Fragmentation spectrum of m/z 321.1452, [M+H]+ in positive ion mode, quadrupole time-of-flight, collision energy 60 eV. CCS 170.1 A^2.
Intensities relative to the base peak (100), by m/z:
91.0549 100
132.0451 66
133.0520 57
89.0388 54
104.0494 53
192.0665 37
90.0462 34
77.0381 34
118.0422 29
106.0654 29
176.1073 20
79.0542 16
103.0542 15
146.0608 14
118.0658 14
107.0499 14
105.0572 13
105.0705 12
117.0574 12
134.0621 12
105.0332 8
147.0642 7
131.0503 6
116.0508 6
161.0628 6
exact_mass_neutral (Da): 320.1372. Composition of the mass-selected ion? C16H21N2O5+. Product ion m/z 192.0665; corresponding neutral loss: C6H11NO2. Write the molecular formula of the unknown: C16H20N2O5. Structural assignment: O(CC(=O)NCc1ccc(C(=O)N2CCOCC2)cc1)C(C)=O. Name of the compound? ({[4-(morpholine-4-carbonyl)phenyl]methyl}carbamoyl)methyl acetate.
